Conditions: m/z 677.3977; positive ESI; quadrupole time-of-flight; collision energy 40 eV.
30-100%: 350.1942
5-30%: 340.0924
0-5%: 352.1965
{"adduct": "[2M+Na]+", "formula": "C17H29NO5", "groups": "ester; amide; methoxy", "smiles": "O(C)C(=O)C1(N(C)C(=O)C(C)OCC2CCCCO2)CCCC1", "name": "methyl 1-{N-methyl-2-[(oxan-2-yl)methoxy]propanamido}cyclopentane-1-carboxylate"}
